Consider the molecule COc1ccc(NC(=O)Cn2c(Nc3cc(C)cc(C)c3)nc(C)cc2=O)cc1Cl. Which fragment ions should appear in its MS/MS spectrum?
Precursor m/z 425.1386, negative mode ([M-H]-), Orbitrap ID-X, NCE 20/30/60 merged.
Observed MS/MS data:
peak_mz	Abund	ion
228.113	1.00	C13H14N3O-
145.077	0.93
268.108	0.10	C15H14N3O2-
425.138	0.08	C22H22ClN4O3-
367.132	0.03	C20H20ClN4O-
